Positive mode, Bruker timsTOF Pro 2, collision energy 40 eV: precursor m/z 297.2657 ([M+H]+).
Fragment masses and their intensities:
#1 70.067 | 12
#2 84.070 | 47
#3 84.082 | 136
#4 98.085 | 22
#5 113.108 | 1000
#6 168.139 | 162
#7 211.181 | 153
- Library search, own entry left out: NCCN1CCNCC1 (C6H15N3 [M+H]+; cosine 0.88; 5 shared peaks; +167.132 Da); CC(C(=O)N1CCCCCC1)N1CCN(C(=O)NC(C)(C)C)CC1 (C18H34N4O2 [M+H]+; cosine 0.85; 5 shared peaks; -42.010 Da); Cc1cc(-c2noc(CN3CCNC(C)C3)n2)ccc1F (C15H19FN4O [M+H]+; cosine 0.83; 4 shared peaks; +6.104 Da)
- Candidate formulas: C16H32N4O (+2.7 ppm), C9H29FN10 (+7.9 ppm)
- Elemental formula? C16H32N4O
- For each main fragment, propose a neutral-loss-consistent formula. 211.181 C12H23N2O+; 168.139 C10H18NO+; 113.108 C6H13N2+; 84.082 C5H10N+; 84.070 C4H8N2+
- Structure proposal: CCC(CC)C(=O)N1CCN(CCN2CCNCC2)CC1
